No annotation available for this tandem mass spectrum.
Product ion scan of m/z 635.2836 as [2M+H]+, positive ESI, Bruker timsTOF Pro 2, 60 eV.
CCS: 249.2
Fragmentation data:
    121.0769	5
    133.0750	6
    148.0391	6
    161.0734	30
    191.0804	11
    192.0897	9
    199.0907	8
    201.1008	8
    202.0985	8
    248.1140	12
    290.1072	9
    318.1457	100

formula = C16H19N3O4
smiles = CN1C(=O)COC(C(=O)N2CCOC3CC32)C1c1cccnc1
